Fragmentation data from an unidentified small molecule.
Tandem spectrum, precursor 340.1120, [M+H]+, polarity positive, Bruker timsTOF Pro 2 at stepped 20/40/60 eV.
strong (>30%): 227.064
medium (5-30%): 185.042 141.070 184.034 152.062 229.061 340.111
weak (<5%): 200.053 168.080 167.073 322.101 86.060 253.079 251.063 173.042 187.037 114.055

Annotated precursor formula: C18H18N3O2S+. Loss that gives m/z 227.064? C5H7NO2. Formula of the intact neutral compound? C18H17N3O2S. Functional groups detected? amide; benzene ring; thiazole. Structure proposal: CC(=O)NC(C)C(=O)Nc1nc(-c2cccc3ccccc23)cs1.
